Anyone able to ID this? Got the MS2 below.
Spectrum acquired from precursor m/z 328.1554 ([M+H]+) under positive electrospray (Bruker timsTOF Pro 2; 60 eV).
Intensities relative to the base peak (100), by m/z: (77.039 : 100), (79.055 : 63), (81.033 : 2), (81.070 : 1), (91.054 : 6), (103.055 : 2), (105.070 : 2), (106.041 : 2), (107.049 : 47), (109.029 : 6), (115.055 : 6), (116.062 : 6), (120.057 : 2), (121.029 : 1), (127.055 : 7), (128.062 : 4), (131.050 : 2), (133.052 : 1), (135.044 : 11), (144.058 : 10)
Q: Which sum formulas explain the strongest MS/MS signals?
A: 107.049 C7H7O+; 79.055 C6H7+; 77.039 C6H5+
Q: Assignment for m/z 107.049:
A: C7H7O+
Q: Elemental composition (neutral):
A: C19H21NO4
Q: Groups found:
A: amide; alcohol; methoxy; benzene ring; pyrrolidine; furan
Q: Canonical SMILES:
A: COc1cccc(C2CC(O)CN2C(=O)c2ccoc2C2CC2)c1
